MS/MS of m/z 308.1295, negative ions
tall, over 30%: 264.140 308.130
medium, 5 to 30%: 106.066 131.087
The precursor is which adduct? [M-H]-
Which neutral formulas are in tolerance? C19H19NO3 (+0.9 ppm), C17H21F2NS (+1.6 ppm), C11H23N3O5S (+3.0 ppm), C13H20N5O2P (+4.3 ppm); 32 CHNOPSFCl formulas within 10 ppm
Which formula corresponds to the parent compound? C19H19NO3
What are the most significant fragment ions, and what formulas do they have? 264.140 C18H18NO-, 131.087 C10H11-, 106.066 C7H8N-
Molecular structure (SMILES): Cc1cccc(C2(C(=O)Nc3ccc(C)c(C(=O)O)c3)CC2)c1
Instrument: Bruker timsTOF Pro 2
Which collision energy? 20 eV
CCS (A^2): 178.6
